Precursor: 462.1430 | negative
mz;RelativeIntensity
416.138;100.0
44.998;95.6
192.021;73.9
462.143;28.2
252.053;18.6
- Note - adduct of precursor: [M+HCOO]-
- Mass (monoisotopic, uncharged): 417.1455
- Which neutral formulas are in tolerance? C16H33Cl2N3OS2 (+1.4 ppm), C21H24ClN3O4 (-1.8 ppm), C20H16FN9O (-3.3 ppm), C14H24ClN9O2S (-3.4 ppm); 75 CHNOPSFCl formulas within 5 ppm
- So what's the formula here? C21H24ClN3O4
- Key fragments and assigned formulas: 416.138 C21H23ClN3O4-
- Can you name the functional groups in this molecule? lactam, methoxy, urea, benzene ring, aryl chloride
- SMILES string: COc1ccc(CCNC(=O)NC2CC(=O)N(c3ccc(Cl)cc3)C2)cc1OC
- Instrument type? Orbitrap ID-X
- Energy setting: NCE 15
